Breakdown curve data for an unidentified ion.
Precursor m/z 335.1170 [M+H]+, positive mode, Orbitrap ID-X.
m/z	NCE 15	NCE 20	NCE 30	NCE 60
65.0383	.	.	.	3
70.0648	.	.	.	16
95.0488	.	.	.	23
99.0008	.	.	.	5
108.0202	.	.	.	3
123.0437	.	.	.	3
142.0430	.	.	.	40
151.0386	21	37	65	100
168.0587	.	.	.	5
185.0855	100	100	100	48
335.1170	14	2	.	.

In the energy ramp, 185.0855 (C7H13N4S+) starts as the base peak and 151.0386 (C8H7O3+) ends as it.
{"fragments": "185.0855 C7H13N4S+, 151.0386 C8H7O3+, 142.0430 C5H8N3S+, 95.0488 C6H7O+, 70.0648 C4H8N+", "formula": "C15H18N4O3S", "smiles": "COc1ccc(C(=O)N2CCN(c3nnc(C)s3)CC2)c(O)c1"}
